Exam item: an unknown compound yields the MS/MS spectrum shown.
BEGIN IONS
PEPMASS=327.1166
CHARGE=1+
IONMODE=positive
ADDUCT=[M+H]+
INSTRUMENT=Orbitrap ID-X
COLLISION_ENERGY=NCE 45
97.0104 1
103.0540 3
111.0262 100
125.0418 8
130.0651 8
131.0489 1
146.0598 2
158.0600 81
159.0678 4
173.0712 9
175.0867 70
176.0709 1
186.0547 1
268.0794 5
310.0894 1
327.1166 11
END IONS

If [M+H]+ is correct, the neutral compound is 327.1166 - 1.0073 = 326.1093 Da.
31 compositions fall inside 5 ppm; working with C18H18N2O2S (+1.3 ppm; RDBE 11).
Fragment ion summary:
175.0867 C10H11N2O+, loss of C8H8OS
173.0712 C10H9N2O+, loss of C8H10OS
159.0678 C10H9NO+, loss of C8H10NOS
158.0600 C10H8NO+, loss of C8H11NOS
130.0651 C9H8N+, loss of C9H11NO2S
125.0418 C7H9S+, loss of C11H10N2O2
111.0262 C6H7S+, loss of C12H12N2O2
Explained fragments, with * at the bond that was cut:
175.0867 *NCc1cncc(-c2ccoc2)c1
173.0712 *NCc1cncc(-c2ccoc2)c1
159.0678 *Cc1cncc(-c2ccoc2)c1
158.0600 *Cc1cncc(-c2ccoc2)c1
Structure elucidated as c1ncc(-c2ccoc2)cc1CNC(=O)CCc1sccc1C; its formula is C18H18N2O2S.
